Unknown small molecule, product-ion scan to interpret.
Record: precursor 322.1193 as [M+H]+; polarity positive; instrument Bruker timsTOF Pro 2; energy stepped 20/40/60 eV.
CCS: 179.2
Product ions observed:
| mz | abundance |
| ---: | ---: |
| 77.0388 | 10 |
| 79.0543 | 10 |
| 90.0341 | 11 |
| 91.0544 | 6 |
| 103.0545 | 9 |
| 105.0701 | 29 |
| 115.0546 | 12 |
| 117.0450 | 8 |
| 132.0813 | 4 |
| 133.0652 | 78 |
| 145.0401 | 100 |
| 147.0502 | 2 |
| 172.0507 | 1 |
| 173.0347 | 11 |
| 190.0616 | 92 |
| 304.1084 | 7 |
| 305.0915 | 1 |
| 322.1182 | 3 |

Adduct [M+H]+ -> M = 322.1193 - 1.0073 = 321.1120 Da
Only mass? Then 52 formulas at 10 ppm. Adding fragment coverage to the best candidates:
C11H15N9OS 0.0 ppm, 100%
C18H15N3O3 +2.1 ppm, 100%
C13H16ClN7O +4.8 ppm, 100%
C12H16N7O2P +5.3 ppm, 100%
Rather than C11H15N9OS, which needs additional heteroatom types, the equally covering C18H15N3O3 is selected (+2.1 ppm, RDBE 13).
The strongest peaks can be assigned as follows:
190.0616 C9H8N3O2+, loss of C9H8O
145.0401 C8H5N2O+, loss of C10H11NO2
133.0652 C9H9O+, loss of C9H7N3O2
115.0546 C9H7+, loss of C9H9N3O3
105.0701 C8H9+, loss of C10H7N3O3
Portions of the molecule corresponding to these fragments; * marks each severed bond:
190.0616 *NC(=O)c1nc2ccccc2c(=O)[nH]1
145.0401 *c1nc2ccccc2c(=O)[nH]1
133.0652 *C1c2ccccc2CC1O
115.0546 *C1Cc2ccccc2C1*
Solution: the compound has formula C18H15N3O3 and SMILES O=C(NC1c2ccccc2CC1O)c1nc2ccccc2c(=O)[nH]1.
